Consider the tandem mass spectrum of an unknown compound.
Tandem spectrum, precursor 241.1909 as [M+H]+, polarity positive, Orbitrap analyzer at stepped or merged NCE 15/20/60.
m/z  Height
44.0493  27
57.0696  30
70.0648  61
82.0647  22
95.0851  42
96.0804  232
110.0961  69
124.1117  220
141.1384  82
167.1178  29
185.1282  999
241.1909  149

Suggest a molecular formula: C13H24N2O2. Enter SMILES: C12CCCNC1CCN(C(=O)OC(C)(C)C)C2.
